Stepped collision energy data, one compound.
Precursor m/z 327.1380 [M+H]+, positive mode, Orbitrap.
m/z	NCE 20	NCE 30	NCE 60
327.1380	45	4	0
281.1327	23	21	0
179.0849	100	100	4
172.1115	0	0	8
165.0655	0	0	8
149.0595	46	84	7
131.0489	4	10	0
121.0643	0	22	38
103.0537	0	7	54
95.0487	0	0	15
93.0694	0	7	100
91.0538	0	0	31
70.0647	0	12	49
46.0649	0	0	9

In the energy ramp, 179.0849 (C6H15N2O2S+) starts as the base peak and 93.0694 (C7H9+) ends as it.
Q: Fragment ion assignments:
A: 281.1327 C14H21N2O2S+; 179.0849 C6H15N2O2S+; 149.0595 C9H9O2+; 121.0643 C8H9O+; 103.0537 C8H7+; 93.0694 C7H9+; 91.0538 C7H7+; 70.0647 C4H8N+
Q: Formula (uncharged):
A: C15H22N2O4S
Q: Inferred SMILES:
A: CCNS(=O)(=O)C1CCN(C(C(=O)O)c2ccccc2C)C1
